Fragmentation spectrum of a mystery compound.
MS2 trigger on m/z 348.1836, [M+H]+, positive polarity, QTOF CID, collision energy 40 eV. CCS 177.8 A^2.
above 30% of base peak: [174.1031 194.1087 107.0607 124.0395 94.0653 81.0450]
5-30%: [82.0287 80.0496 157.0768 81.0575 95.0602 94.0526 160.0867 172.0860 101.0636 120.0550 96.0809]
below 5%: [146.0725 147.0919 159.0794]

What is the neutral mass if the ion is [M+H]+? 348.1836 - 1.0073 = 347.1763 Da.
Of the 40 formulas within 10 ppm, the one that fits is C17H22FN5O2 (+1.6 ppm, RDBE 9).
Taking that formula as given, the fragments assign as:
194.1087 C10H13FN3+, loss of C7H10N2O2
174.1031 C10H12N3+, loss of C7H11FN2O2
124.0395 C6H6NO2+, loss of C11H17FN4
107.0607 C6H7N2+, loss of C11H16FN3O2
94.0653 C6H8N+, loss of C11H15FN4O2
82.0287 C4H4NO+, loss of C13H19FN4O
81.0450 C4H5N2+, loss of C13H18FN3O2
The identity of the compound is Cc1noc(C)c1C(=O)N(C)CC1CC(F)CN1Cc1ncccn1, formula C17H22FN5O2.
